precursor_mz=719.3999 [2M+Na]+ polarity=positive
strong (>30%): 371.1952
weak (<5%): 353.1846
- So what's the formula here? C19H28N2O4
- Instrument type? Bruker timsTOF Pro 2
- Which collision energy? stepped 20/40/60 eV
- CCS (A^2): 261.5
